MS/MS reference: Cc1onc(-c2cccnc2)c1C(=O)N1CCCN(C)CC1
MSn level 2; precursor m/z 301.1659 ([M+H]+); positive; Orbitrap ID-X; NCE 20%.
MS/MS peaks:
intense, >30% | 301.166 244.108
moderate, 5-30% | 145.040 187.050 258.124 72.081
faint, <5% | 230.093
